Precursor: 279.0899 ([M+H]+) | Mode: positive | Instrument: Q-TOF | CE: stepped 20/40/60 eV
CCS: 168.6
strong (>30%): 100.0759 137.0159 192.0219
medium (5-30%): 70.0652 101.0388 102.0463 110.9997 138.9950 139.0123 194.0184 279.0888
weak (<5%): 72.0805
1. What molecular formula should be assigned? C14H15ClN2O2
2. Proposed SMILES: Clc1cccc(-c2cnc(CN3CCOCC3)o2)c1
3. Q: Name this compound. 4-{[5-(3-chlorophenyl)-1,3-oxazol-2-yl]methyl}morpholine
